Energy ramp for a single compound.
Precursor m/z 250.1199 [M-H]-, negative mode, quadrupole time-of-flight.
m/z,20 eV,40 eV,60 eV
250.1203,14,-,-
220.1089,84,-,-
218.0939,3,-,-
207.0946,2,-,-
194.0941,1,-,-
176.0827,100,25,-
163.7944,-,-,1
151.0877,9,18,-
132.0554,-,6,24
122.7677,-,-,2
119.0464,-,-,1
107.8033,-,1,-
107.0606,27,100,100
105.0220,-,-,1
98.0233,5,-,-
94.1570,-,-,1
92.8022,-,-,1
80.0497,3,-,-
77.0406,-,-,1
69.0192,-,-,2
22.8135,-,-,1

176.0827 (C9H10N3O-) is most intense at low collision energy but is overtaken by 107.0606 (C6H7N2-) at high collision energy.
1. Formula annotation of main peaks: 220.1089 C11H14N3O2-, 176.0827 C9H10N3O-, 151.0877 C8H11N2O-, 132.0554 C7H6N3-, 107.0606 C6H7N2-
2. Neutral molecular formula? C12H17N3O3
3. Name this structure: rac-(5R,7S)-5,7-dimethyl-N-(oxetan-3-yl)-1H,4H,5H,7H-pyrano[3,4-c]pyrazole-3-carboxamide
4. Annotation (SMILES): C1OCC1NC(=O)c1n[nH]c2c1CC(C)OC2C
